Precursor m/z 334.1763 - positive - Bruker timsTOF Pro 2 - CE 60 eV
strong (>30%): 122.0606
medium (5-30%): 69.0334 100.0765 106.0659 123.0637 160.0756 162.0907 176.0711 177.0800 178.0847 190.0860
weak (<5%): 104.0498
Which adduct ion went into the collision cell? [M+H]+
Neutral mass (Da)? 333.1689
Lost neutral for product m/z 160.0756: C7H14N2O3
Motif-indicating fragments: 100.0765 = methylene-morpholinium
Assigned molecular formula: C17H23N3O4
Structure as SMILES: NCC1CN(C(=O)COc2ccc(N3CCCC3=O)cc2)CCO1
Can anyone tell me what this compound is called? 1-(4-{2-[2-(aminomethyl)morpholin-4-yl]-2-oxoethoxy}phenyl)pyrrolidin-2-one
